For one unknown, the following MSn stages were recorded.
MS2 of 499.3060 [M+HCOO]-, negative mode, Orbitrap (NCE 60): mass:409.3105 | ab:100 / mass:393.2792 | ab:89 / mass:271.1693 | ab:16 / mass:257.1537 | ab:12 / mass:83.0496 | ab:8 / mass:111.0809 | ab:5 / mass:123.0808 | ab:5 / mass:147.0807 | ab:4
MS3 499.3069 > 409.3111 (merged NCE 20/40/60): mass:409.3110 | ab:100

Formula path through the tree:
C30H43O6- -(C2H2O4)-> C28H41O2-
Question: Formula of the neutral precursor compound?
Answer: C29H42O4
Question: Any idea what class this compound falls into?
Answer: Steroids and steroid derivatives
Question: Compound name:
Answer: Antcin A
Question: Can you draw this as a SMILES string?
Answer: C=C(CCC(C)C1CCC2C3=C(C(=O)CC21C)C1(C)CCC(=O)C(C)C1CC3)C(C)C(=O)O
Question: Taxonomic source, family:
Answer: Polyporaceae
